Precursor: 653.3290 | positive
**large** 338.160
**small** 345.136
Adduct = [2M+Na]+
Formula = C16H21N5O2
Precursor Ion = C32H42N10NaO4+
Instrument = Bruker timsTOF Pro 2
Collision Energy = 40 eV
Ccs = 257.1
